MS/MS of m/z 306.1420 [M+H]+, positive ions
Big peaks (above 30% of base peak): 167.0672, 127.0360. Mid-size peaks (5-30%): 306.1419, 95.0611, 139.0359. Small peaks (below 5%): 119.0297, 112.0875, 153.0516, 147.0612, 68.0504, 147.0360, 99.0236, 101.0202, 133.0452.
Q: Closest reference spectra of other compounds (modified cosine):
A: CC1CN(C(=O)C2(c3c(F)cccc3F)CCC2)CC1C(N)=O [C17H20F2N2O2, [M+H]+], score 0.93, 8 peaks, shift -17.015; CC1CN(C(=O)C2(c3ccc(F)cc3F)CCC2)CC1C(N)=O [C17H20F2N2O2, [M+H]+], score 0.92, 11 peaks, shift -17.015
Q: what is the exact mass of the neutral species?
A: 305.1340
Q: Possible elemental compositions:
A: C11H15N9O2 (-0.5 ppm), C11H23N5OS2 (+1.1 ppm), C16H17F2N3O (+2.5 ppm), C13H24ClN3OS (+6.1 ppm); 25 CHNOPSFCl formulas within 10 ppm
Q: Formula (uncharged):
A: C16H17F2N3O
Q: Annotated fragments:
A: 167.0672 C10H9F2+, 139.0359 C8H5F2+, 127.0360 C7H5F2+
Q: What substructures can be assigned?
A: amide; benzene ring; pyrazole; aryl fluoride
Q: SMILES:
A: O=C(NCCc1cn[nH]c1)C1(c2c(F)cccc2F)CCC1
Q: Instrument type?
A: Bruker timsTOF Pro 2
Q: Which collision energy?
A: stepped 20/40/60 eV
Q: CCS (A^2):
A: 167.5
